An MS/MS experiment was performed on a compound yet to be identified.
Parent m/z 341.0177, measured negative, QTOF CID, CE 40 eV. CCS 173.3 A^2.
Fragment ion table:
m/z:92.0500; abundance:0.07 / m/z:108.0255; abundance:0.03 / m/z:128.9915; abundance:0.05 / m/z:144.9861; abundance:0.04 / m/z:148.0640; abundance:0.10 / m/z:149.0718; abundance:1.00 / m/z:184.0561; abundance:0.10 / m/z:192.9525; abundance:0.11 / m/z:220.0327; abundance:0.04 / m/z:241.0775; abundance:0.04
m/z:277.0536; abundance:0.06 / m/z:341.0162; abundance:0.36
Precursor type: [M-H]-
Exact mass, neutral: 342.0241
PRECURSOR_FORMULA: C14H11ClFN2O3S-
MolecularFormula: C14H12ClFN2O3S
Can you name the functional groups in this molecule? amide, aniline nitrogen, sulfonamide, benzene ring, aryl fluoride, aryl chloride
Putative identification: 3-(3-chloro-4-fluorobenzenesulfonamido)-N-methylbenzamide
Propose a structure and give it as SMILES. O=C(NC)c1cccc(NS(=O)(=O)c2ccc(F)c(Cl)c2)c1
